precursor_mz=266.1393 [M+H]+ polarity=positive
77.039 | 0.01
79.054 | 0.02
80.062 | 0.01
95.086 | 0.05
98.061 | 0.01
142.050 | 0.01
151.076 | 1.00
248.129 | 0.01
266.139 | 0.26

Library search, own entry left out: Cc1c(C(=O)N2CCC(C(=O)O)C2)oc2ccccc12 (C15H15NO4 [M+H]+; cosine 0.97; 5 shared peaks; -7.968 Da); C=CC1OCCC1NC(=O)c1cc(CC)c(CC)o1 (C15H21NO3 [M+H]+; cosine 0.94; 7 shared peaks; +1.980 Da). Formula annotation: C14H19NO4. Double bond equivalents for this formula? 6. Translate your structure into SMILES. o1c(C(=O)N2CCC(C(=O)O)C2)cc(CC)c1CC. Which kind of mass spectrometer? Bruker timsTOF Pro 2. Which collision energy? 20/40/60 eV combined. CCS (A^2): 162.1.
